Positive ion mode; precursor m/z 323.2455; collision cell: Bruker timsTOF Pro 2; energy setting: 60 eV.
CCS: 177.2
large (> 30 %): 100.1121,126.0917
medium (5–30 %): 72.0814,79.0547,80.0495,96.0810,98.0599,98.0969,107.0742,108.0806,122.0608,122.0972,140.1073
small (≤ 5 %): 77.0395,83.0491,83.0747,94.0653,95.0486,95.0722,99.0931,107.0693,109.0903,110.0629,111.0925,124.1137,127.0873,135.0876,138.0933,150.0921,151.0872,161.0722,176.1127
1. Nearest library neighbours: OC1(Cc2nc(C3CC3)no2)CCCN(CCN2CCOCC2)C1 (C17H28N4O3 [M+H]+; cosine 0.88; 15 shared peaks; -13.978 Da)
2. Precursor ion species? [M+H]+
3. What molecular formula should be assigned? C17H30N4O2
4. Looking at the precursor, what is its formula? C17H31N4O2+
5. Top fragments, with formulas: 126.0917 C7H12NO+; 122.0972 C8H12N+; 100.1121 C6H14N+; 98.0969 C6H12N+; 72.0814 C4H10N+
6. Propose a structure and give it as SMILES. CCN(CC)CCN1CCCC(O)(Cc2nc(C3CC3)no2)C1
